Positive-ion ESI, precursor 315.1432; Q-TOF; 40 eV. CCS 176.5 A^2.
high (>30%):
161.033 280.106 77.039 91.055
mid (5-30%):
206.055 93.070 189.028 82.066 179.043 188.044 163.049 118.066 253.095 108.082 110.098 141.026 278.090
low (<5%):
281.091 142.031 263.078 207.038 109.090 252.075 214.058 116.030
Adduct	[M+H]+
Candidate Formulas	C14H17F3N4O (+1.5 ppm), C11H27ClN4S2 (-2.0 ppm), C12H14N10O (+2.3 ppm), C11H19ClN8O (-3.5 ppm), C12H22F3N2O2P (-3.7 ppm); 43 CHNOPSFCl formulas within 10 ppm
Formula	C14H17F3N4O
Fragments	280.106 C14H13F3N3+, 161.033 C6H4F3N2+, 77.039 C6H5+
Smiles	Cc1cc(C(F)(F)F)nc(C(=O)NC2CC(N)C23CCC3)n1
